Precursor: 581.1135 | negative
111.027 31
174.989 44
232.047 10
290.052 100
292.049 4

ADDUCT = [2M-H]-
NEUTRAL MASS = 291.0599
FORMULA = C11H17NO4S2
FRAGMENTS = 290.052 C11H16NO4S2-; 232.047 C9H14NO2S2-; 174.989 C6H7O2S2-; 111.027 C6H7S-
SMILES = Cc1cc(C)c(S(=O)(=O)N(CC(=O)O)C(C)C)s1
NAME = 2-[N-(propan-2-yl)-3,5-dimethylthiophene-2-sulfonamido]acetic acid
INSTRUMENT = Bruker timsTOF Pro 2
COLLISION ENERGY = stepped 20/40/60 eV
CCS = 223.5
